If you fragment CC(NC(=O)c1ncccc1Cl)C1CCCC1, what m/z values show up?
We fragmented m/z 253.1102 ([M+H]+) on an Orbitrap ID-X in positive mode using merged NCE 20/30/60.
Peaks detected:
55.054|49 <C4H7+>; 69.070|3 <C5H9+>; 97.101|22 <C7H13+>; 111.995|4 <C5H3ClN+>; 130.005|66; 139.990|4 <C6H3ClNO+>; 157.016|100 <C6H6ClN2O+>; 253.111|16 <C13H18ClN2O+>
